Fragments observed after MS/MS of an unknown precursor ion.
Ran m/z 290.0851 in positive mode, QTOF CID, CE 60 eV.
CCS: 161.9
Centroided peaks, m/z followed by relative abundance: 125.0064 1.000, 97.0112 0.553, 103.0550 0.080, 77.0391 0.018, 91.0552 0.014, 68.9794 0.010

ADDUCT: [M+H]+
NEUTRAL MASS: 289.0773
PRECURSOR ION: C15H16NO3S+
FRAGMENTS: 125.0064 C6H5OS+; 103.0550 C8H7+; 97.0112 C5H5S+
FORMULA: C15H15NO3S
RDBE: 9
GROUPS: carboxylic acid, amide, benzene ring, thiophene
SMILES: Cc1cscc1C(=O)NCC(C(=O)O)c1ccccc1
